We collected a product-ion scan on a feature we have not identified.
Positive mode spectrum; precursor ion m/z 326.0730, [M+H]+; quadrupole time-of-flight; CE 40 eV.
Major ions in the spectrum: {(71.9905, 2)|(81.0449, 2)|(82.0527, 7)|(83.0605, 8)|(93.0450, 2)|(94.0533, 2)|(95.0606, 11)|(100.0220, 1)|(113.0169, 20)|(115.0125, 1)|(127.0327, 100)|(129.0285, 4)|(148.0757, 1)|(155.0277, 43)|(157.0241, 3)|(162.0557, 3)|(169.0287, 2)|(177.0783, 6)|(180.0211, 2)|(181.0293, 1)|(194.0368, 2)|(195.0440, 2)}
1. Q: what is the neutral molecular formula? C14H16ClN3O2S
2. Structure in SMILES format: C(=O)(CSc1nccn1C)Nc1cc(C)c(Cl)cc1OC
